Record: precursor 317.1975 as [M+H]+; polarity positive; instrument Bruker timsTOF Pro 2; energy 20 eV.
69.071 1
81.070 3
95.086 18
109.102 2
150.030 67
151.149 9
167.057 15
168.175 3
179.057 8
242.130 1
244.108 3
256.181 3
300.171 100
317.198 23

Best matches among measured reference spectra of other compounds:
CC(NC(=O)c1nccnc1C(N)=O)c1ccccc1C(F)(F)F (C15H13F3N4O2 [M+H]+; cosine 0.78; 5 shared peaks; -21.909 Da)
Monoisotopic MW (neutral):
316.1899
Formula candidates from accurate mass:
C17H24N4O2 (+0.9 ppm), C12H27F3N4S (-2.0 ppm), C17H32OS2 (+2.4 ppm), C17H29FO2S (+9.5 ppm); 19 CHNOPSFCl formulas within 10 ppm
Formula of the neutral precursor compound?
C17H24N4O2
Note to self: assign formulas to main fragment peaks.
300.171 C17H22N3O2+; 150.030 C6H4N3O2+; 95.086 C7H11+
Predicted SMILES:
CC(C)C1N(C(=O)c2nccnc2C(N)=O)CC12CCCCC2
